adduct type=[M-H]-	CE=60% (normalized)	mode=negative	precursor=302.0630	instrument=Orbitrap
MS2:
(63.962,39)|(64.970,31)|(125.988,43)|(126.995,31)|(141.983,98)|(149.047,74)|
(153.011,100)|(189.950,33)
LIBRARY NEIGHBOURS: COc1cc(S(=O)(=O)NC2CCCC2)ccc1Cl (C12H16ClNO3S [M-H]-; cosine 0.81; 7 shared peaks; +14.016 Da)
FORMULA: C13H18ClNO3S
RDBE: 5
SMILES: CCOc1cc(S(=O)(=O)NC2CCCC2)ccc1Cl
